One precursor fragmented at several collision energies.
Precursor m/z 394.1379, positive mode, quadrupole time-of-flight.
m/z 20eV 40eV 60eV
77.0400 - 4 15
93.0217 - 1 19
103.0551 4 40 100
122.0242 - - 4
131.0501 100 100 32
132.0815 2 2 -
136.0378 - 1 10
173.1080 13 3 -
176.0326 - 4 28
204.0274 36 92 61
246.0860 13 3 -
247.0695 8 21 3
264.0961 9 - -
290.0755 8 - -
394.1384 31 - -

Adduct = [M+H]+
Formula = C19H18F3N3O3
Smiles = O=C1CC(c2ccccc2)N(C(=O)c2ccc(OCC(F)(F)F)nc2)CCN1
